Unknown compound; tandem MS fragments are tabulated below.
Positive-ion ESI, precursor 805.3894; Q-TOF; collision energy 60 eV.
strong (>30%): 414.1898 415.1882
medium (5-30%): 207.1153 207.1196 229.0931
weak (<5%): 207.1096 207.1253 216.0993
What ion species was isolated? [2M+Na]+. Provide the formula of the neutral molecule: C22H25N5O2. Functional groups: amide; benzene ring; imidazole; pyrimidine. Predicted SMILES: CCn1ccnc1C1OCCCC1C(=O)Nc1cc(C)nc(-c2ccccc2)n1. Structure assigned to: rac-(2R,3R)-2-(1-ethyl-1H-imidazol-2-yl)-N-(6-methyl-2-phenylpyrimidin-4-yl)oxane-3-carboxamide.
